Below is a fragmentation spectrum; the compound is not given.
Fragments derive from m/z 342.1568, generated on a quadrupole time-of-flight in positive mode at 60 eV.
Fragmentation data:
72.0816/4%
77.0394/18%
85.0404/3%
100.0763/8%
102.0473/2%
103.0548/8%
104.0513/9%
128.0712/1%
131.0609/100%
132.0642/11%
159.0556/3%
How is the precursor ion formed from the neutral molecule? [M+H]+. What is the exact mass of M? 341.1488. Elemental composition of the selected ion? C17H20N5O3+. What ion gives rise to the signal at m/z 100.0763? C5H10NO+. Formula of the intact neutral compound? C17H19N5O3. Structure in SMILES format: o1c(C)nnc1C1CN(C(=O)Cc2ccc3cn[nH]c3c2)CC(C)O1.
